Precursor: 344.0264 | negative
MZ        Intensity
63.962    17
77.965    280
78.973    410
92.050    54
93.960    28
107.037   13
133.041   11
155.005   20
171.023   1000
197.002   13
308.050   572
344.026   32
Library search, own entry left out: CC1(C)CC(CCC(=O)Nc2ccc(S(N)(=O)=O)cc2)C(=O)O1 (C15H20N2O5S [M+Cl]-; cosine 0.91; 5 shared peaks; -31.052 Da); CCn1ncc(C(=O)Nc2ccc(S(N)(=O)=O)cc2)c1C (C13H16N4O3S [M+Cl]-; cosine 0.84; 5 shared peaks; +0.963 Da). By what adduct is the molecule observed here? [M+Cl]-. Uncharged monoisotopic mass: 309.0583. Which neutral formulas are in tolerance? C16H8F5N (-2.2 ppm), C12H14ClF2NO4 (-3.1 ppm), C13H12FN3O3S (-4.3 ppm); 32 CHNOPSFCl formulas within 5 ppm. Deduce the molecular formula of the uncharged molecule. C13H12FN3O3S. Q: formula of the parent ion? C13H12ClFN3O3S-. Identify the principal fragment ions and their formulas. 308.050 C13H11FN3O3S-; 92.050 C6H6N-; 78.973 HNO2S-; 77.965 NO2S-. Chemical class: Benzene and substituted derivatives / Benzenesulfonamides. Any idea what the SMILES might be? C(=O)(Nc1ccc(F)cc1)Nc1ccc(S(N)(=O)=O)cc1. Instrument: Orbitrap ID-X. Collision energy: stepped or merged NCE 15/20/60.
